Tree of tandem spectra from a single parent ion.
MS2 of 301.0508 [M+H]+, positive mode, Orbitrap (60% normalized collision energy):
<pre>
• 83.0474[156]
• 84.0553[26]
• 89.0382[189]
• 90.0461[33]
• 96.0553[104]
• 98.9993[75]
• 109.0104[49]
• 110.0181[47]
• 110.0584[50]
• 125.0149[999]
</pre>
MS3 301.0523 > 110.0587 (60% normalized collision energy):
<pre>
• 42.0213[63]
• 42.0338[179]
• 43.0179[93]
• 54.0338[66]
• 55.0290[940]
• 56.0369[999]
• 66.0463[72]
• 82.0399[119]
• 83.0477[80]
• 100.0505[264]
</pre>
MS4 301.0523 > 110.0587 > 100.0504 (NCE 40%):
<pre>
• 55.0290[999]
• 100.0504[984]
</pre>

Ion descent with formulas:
C11H14ClN4O2S+ -(C7H8ClO2S)-> C4H6N4+
Formula: C11H13ClN4O2S
Smiles: Cc1ccc(Cl)cc1S(=O)(=O)NCCc1ncn[nH]1
